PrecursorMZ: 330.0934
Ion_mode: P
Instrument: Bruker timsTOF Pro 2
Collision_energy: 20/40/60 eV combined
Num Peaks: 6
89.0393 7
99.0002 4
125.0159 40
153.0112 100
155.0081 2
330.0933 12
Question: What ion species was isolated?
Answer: [M+H]+
Question: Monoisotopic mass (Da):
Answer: 329.0852
Question: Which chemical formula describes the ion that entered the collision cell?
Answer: C15H21ClNO3S+
Question: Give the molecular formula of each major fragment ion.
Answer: 153.0112 C8H6ClO+; 125.0159 C7H6Cl+; 89.0393 C7H5+
Question: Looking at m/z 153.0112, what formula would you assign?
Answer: C8H6ClO+
Question: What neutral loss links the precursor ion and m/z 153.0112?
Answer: C7H15NO2S
Question: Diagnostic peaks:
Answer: 125.0159 = chlorobenzyl
Question: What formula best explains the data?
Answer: C15H20ClNO3S
Question: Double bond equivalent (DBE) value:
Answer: 6
Question: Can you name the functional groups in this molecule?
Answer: amide; benzene ring; aryl chloride
Question: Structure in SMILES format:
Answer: Cc1cc(C(=O)NC2CCCCC2S(C)(=O)=O)ccc1Cl
